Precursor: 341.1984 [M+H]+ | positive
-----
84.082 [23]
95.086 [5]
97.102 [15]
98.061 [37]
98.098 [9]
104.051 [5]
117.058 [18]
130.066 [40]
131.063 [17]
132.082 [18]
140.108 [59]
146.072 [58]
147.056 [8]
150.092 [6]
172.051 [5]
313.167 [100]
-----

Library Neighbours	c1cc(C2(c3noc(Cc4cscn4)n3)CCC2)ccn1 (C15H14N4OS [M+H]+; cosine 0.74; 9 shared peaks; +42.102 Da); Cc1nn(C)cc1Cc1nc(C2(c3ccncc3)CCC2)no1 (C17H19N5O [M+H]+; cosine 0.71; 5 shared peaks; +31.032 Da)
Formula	C19H24N4O2
Fragments	313.167 C17H21N4O2+; 146.072 C8H8N3+; 140.108 C8H14NO+
Rdbe	10
Smiles	CC(C)CC1(c2nc(C3(c4ccncc4)CCC3)no2)CCNC1=O
Instrument	Bruker timsTOF Pro 2
Collision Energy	40 eV
